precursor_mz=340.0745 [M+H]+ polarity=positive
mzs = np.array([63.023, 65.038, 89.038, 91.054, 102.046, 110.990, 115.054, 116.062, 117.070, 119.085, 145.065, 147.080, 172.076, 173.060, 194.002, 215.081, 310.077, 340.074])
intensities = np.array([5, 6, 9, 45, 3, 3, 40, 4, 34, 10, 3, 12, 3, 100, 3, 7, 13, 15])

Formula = C17H13N3O3S
Smiles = c12ccc(C)cc1oc(C(=O)Nc1nonc1-c1cccs1)c2C
Name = 3,6-dimethyl-N-[4-(2-thienyl)-1,2,5-oxadiazol-3-yl]-1-benzofuran-2-carboxamide
Instrument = Orbitrap ID-X, MSn scans merged into one pseudo-MS2
Collision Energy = NCE 20/30/40/60 merged
